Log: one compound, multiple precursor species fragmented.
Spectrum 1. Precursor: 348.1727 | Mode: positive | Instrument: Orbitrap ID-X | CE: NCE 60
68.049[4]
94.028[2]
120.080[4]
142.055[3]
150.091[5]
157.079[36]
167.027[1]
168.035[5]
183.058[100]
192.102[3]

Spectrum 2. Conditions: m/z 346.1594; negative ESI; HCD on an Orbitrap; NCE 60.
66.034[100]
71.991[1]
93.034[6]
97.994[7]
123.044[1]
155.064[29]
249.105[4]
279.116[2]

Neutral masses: 347.1654 from 348.1727 as [M+H]+, 347.1667 from 346.1594 as [M-H]-.
1. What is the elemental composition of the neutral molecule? C18H25N3O2S
2. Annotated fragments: from the [M+H]+ precursor, 183.058 C8H11N2OS+, 168.035 C7H8N2OS+, 157.079 C7H13N2S+, 150.091 C9H12NO+, 120.080 C8H10N+
3. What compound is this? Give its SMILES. CC(C)(C)c1csc(NC(=O)CC2(n3cccc3)CCOCC2)n1
